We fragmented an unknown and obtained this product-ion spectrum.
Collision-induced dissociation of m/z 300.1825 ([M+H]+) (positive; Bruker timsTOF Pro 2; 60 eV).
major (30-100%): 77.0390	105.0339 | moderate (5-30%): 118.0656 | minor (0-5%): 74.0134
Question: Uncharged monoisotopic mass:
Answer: 299.1746
Question: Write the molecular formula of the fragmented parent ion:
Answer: C16H22N5O+
Question: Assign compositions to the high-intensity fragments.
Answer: 118.0656 C8H8N+; 105.0339 C7H5O+; 77.0390 C6H5+
Question: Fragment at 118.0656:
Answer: C8H8N+
Question: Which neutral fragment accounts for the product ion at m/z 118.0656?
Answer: C8H14N4O
Question: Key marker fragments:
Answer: 105.0339 = benzoyl, 77.0390 = phenyl
Question: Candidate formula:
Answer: C16H21N5O
Question: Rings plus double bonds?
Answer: 9
Question: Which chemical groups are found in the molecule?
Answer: amide, benzene ring
Question: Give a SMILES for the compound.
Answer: CCC=CCCn1nnc(CN(C)C(=O)c2ccccc2)n1
